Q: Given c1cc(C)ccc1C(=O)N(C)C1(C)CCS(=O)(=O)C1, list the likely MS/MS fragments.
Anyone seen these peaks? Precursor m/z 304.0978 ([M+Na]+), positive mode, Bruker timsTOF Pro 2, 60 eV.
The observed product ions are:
91.054[0.76] C7H7+, 119.049[1.00] C8H7O+, 119.086[0.13], 145.089[0.11] C10H11N+, 148.076[0.07] C9H10NO+, 173.084[0.05], 188.108[0.30], 202.122[0.05] C13H16NO+
Collision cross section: 174.5
